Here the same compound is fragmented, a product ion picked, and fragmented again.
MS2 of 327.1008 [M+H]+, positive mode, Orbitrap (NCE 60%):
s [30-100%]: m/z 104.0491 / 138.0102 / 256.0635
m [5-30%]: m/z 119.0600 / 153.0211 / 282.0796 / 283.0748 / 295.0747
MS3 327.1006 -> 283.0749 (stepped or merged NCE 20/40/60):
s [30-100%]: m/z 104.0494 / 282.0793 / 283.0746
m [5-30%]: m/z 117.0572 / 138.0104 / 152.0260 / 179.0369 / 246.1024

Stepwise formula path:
C17H16ClN4O+ -(C2H4O)-> C15H12ClN4+
{"formula": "C17H15ClN4O", "smiles": "OCCNc1nc(-c2ccccc2)nnc1-c1ccc(Cl)cc1"}
